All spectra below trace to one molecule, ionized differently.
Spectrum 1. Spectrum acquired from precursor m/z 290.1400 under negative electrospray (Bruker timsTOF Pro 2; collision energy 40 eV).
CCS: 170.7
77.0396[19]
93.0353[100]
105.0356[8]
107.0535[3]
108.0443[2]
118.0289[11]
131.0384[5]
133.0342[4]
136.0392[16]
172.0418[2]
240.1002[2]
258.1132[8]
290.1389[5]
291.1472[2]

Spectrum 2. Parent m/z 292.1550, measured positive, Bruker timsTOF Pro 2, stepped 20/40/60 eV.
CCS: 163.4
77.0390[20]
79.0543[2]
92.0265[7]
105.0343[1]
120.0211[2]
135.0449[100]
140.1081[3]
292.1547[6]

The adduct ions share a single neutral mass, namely 291.1473 from 290.1400 as [M-H]-, 291.1477 from 292.1550 as [M+H]+.
FORMULA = C16H21NO4
FRAGMENTS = from the [M+H]+ precursor, 135.0449 C8H7O2+, 92.0265 C6H4O+, 77.0390 C6H5+
SMILES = COc1ccccc1C(=O)N1CCCCC1CCC(=O)O
